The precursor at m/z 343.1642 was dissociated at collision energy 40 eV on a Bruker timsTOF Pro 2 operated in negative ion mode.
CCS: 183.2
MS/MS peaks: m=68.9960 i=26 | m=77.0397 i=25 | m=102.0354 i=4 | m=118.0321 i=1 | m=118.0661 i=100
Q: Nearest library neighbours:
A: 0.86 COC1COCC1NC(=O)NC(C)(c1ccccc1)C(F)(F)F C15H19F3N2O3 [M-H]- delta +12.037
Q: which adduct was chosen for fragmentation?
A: [M-H]-
Q: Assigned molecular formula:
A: C17H23F3N2O2
Q: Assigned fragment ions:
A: 118.0661 C8H8N-; 77.0397 C6H5-; 68.9960 CF3-
Q: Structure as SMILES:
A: FC(F)(F)C(C)(NC(=O)NC1CCC(CO)CC1)c1ccccc1
